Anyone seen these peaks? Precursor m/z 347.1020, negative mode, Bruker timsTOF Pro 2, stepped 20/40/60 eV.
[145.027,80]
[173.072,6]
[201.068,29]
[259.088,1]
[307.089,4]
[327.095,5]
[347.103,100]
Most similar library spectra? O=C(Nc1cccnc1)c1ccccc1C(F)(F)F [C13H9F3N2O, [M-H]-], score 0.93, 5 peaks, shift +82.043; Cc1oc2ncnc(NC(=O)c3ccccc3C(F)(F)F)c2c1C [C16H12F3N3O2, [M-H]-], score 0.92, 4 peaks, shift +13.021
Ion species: [M-H]-
Formulas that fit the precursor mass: C18H15F3N2O2 (+2.1 ppm), C10H22F2N4O3S2 (-2.5 ppm), C16H12N8O2 (+2.7 ppm); 98 CHNOPSFCl formulas within 10 ppm
Determine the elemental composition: C18H15F3N2O2
Can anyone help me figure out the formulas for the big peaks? 327.095 C18H13F2N2O2-, 307.089 C18H12FN2O2-, 201.068 C11H9N2O2-, 173.072 C10H9N2O-, 145.027 C7H4F3-
Can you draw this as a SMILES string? C1(=O)CCCN1c1cccc(NC(=O)c2ccccc2C(F)(F)F)c1
